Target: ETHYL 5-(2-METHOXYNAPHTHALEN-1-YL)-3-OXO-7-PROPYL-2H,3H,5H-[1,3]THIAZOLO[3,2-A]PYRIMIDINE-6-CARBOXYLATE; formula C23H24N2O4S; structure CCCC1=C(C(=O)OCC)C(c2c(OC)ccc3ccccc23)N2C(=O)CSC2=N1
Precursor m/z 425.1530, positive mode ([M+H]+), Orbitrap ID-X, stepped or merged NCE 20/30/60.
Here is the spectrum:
263.106 <100>; 233.060 <44>; 248.083 <24>; 425.153 <19>; 309.149 <16>; 379.111 <14>; 267.079 <13>; 220.088 <10>; 235.112 <8>; 247.076 <7>; 236.071 <7>; 281.117 <7>
